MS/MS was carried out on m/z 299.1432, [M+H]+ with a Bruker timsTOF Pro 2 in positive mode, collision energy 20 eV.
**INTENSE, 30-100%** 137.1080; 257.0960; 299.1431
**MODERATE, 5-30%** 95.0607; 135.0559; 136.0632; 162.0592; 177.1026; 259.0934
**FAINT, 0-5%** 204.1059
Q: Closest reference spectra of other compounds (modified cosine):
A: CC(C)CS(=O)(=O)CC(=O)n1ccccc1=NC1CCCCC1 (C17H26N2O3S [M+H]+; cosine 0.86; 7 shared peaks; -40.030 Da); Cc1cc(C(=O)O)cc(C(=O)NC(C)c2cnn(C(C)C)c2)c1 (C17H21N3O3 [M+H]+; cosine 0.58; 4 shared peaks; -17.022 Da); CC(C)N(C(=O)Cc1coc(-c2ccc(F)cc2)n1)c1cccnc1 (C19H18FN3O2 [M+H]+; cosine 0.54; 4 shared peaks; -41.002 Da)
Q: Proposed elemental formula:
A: C14H22N2O3S
Q: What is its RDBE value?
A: 5
Q: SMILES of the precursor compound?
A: CC(C)N=c1ccccn1C(=O)CS(=O)(=O)CC(C)C
